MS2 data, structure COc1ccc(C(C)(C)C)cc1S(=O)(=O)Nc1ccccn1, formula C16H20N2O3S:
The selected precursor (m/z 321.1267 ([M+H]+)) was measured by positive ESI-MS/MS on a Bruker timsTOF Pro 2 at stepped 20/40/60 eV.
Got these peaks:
-----
  77.039 9 C6H5+
  79.055 7 C6H7+
  91.055 31 C7H7+
  93.070 4
  94.053 5 C5H6N2+
  103.055 4
  105.071 34
  107.050 8 C7H7O+
  115.055 5
  117.071 7 C9H9+
  118.078 5 C9H10+
  131.086 4 C10H11+
  133.066 12
  133.102 22 C10H13+
  149.097 4 C10H13O+
  161.108 4
  163.112 7 C11H15O+
  179.107 11
  227.074 46 C11H15O3S+
  321.127 100 C16H21N2O3S+
-----
CCS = 177.2
